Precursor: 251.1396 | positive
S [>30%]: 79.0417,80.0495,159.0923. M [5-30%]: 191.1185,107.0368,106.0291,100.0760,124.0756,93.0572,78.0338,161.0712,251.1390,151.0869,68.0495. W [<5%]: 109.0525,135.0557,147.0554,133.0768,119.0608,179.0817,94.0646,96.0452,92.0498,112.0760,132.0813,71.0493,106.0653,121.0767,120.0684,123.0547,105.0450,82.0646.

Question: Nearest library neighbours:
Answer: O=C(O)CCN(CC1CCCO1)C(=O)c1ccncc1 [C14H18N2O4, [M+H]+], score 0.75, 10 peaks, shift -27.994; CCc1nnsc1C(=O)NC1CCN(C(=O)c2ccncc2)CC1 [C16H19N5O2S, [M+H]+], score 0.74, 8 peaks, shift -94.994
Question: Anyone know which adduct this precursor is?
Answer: [M+H]+
Question: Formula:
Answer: C13H18N2O3
Question: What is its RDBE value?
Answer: 6
Question: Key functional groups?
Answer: amide; methoxy; pyridine; pyrrolidine
Question: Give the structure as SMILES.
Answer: COCC1CC(OC)CN1C(=O)c1ccncc1
Question: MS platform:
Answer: Bruker timsTOF Pro 2
Question: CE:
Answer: 40 eV
Question: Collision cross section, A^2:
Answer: 159.0
